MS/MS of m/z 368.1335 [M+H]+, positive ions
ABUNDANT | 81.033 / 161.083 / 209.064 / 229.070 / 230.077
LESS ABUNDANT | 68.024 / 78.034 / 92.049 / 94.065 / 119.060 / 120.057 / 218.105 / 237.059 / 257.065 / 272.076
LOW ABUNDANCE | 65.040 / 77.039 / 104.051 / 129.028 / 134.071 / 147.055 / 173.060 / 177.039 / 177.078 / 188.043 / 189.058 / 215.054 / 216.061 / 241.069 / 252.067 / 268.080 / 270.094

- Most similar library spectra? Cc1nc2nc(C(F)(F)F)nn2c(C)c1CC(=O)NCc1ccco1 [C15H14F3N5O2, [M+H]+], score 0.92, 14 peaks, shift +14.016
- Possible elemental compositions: C17H20F2N3O2P (+0.3 ppm), C11H22FN7O2S2 (+0.5 ppm), C16H16F3N5O2 (+1.7 ppm), C8H21ClF3N9S (-5.2 ppm), C15H22N5O2PS (+8.3 ppm); 90 CHNOPSFCl formulas within 10 ppm
- Elemental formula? C16H16F3N5O2
- Best-matching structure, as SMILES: Cc1nc2nc(C(F)(F)F)nn2c(C)c1CC(=O)N(C)Cc1ccco1
- Instrument: Bruker timsTOF Pro 2
- Collision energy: 60 eV
- Collision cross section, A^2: 182.2
